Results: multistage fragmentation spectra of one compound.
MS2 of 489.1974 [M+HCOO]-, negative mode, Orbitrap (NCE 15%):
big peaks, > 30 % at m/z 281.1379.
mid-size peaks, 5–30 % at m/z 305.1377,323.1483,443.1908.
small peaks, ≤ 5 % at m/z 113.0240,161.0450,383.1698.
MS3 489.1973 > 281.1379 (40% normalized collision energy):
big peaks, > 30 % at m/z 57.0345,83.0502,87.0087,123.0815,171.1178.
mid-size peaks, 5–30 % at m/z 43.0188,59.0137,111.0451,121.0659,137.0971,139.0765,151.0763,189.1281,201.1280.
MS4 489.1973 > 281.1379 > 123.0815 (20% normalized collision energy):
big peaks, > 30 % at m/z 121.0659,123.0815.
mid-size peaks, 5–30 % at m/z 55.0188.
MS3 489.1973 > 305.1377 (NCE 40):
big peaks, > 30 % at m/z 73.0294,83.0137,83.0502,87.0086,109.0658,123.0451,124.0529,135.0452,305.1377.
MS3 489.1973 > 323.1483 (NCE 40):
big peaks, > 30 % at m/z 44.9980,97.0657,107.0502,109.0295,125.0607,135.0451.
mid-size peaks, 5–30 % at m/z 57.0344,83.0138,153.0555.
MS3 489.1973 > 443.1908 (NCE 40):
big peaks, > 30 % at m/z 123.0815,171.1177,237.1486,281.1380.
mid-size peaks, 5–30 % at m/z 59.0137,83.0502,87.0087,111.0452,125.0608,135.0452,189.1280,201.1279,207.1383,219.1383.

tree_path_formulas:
C22H33O12- -(C7H12O7)-> C15H21O5- -(C7H10O4)-> C8H11O-
C22H33O12- -(C5H12O7)-> C17H21O5-
C22H33O12- -(C5H10O6)-> C17H23O6-
C22H33O12- -(CH2O2)-> C21H31O10-
FORMULA: C21H32O10
CLASS: Lipids and lipid-like molecules > Prenol lipids > Sesquiterpenoids
SMILES: CC(C=CC1(O)C2(C)COC1(C)CC(O)C2)=CC(=O)OC1OC(CO)C(O)C(O)C1O
